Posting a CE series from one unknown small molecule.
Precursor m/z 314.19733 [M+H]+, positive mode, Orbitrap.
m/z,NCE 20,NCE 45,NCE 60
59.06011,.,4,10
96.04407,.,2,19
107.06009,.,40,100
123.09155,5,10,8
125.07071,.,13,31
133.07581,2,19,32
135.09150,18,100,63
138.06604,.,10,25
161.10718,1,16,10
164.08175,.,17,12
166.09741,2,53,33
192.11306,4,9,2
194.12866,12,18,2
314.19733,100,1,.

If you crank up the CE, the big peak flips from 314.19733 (C17H24N5O+) to 107.06009 (C6H7N2+).
FRAGMENTS	194.12866 C10H16N3O+, 166.09741 C8H12N3O+, 164.08175 C8H10N3O+, 161.10718 C10H13N2+, 138.06604 C6H8N3O+, 135.09150 C8H11N2+, 133.07581 C8H9N2+, 125.07071 C6H9N2O+
FORMULA	C17H23N5O
SMILES	CCOc1cc(N2CCCN(c3ccccn3)CC2)nc(C)n1
